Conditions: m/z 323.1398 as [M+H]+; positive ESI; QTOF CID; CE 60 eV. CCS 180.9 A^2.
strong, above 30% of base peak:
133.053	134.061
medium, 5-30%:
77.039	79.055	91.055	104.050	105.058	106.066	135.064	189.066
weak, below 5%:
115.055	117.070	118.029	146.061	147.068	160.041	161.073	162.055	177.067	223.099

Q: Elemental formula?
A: C19H18N2O3
Q: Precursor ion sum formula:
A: C19H19N2O3+
Q: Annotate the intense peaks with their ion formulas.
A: 189.066 C10H9N2O2+, 134.061 C8H8NO+, 133.053 C8H7NO+, 106.066 C7H8N+, 105.058 C7H7N+, 104.050 C7H6N+, 79.055 C6H7+, 77.039 C6H5+
Q: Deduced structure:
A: Cc1ccc2oc(C(=O)N3COCCC3c3ccccc3)cc2n1
